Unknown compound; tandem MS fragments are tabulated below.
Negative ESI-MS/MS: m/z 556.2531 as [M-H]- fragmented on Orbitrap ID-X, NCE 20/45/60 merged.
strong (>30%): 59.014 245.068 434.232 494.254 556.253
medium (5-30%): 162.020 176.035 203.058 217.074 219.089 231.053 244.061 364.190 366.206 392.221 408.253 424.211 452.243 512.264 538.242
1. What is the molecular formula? C30H39NO9
2. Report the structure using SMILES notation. CC(=O)OC1CCC2(C)C(CCC(C)C23Cc2c(O)cc4c(c2O3)CN(C(CCC(=O)O)C(=O)O)C4=O)C1(C)C
